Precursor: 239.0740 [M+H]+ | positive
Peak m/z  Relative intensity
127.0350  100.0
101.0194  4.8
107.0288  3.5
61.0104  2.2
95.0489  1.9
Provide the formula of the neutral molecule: C10H8F2N4O. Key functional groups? amide; benzene ring; aryl fluoride. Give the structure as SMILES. NC(=O)c1cn(Cc2c(F)cccc2F)nn1. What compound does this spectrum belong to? Rufinamide. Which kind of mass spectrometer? Orbitrap ID-X. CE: 60% (normalized).
